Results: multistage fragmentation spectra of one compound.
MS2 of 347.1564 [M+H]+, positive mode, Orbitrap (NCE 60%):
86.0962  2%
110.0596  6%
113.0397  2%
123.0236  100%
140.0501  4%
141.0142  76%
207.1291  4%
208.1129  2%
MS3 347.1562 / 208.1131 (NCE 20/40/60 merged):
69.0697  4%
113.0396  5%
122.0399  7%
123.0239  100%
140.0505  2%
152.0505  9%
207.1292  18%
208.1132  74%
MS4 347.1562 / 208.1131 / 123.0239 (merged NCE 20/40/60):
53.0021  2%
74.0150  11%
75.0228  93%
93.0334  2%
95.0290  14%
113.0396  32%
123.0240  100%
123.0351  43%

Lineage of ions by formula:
C19H21F2N2O2+, minus C7H6FNO gives C12H15FNO+, minus C5H11N gives C7H4FO+
1. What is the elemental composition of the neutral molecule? C19H20F2N2O2
2. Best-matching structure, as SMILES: CC(C)(CNC(=O)c1ccccc1F)CNC(=O)c1ccccc1F
3. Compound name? 2-fluoro-N-{3-[(2-fluorobenzoyl)amino]-2,2-dimethylpropyl}benzamide
